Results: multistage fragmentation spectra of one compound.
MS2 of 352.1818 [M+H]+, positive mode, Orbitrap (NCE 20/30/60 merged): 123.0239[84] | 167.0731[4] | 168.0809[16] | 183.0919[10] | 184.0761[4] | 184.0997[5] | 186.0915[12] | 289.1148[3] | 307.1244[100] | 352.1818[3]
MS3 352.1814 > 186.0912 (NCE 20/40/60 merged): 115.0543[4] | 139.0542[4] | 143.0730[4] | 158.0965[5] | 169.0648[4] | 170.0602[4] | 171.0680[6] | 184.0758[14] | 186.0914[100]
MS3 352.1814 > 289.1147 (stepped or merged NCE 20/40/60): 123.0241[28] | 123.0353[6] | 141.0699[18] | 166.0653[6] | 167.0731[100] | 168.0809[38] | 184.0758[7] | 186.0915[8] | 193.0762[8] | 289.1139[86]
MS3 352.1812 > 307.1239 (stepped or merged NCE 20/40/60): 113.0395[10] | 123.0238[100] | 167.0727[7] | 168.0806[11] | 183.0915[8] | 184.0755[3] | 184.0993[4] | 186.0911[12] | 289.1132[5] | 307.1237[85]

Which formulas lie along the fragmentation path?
C21H23FN3O+ -(C2H9NO)-> C19H14FN2+
C21H23FN3O+ -(C2H7N)-> C19H16FN2O+
1. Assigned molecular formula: C21H22FN3O
2. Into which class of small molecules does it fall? Carbazoles
3. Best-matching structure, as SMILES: CN(C)C1CCc2[nH]c3ccc(NC(=O)c4ccc(F)cc4)cc3c2C1
